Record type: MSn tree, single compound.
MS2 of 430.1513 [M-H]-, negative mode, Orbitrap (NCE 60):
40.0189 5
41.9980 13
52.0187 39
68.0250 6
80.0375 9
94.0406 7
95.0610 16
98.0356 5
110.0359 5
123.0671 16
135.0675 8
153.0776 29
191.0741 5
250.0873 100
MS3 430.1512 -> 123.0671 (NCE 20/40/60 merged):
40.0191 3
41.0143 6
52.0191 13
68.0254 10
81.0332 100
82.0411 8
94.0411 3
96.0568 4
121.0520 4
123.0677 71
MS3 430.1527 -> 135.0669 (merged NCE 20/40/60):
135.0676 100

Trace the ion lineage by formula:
C23H20N5O4- -(C18H13NO4)-> C5H7N4-
Question: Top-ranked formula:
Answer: C23H21N5O4
Question: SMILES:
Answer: COC(=O)c1cccc(C#Cc2cccc(NC(=O)N3CCn4nnc(CO)c4C3)c2)c1
